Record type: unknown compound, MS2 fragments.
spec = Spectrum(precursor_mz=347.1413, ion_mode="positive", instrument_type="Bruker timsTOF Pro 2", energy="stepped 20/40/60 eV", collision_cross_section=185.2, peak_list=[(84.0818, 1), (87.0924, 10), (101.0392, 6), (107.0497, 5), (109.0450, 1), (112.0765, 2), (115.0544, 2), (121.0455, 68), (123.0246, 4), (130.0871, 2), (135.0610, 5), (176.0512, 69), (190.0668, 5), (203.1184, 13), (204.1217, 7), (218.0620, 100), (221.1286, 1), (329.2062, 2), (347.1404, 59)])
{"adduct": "[M+H]+", "neutral_mass": "346.1329", "precursor_ion": "C18H20FN2O4+", "formula": "C18H19FN2O4", "rdbe": "10", "smiles": "O=C(O)C1CCN(C(=O)CCc2ncc(-c3ccc(F)cc3)o2)CC1"}
